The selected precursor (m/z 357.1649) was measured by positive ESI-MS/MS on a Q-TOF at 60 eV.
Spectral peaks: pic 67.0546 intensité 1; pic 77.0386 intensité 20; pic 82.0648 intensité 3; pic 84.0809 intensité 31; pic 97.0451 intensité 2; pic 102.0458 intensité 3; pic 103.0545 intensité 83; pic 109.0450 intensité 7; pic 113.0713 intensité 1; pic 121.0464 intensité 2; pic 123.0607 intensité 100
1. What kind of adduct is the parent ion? [M+H]+
2. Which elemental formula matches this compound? C17H25FN2O3S
3. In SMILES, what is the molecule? N(C)(C1CCN(C(=O)CC(C)c2ccc(F)cc2)CC1)S(C)(=O)=O
4. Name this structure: N-{1-[3-(4-fluorophenyl)butanoyl]piperidin-4-yl}-N-methylmethanesulfonamide
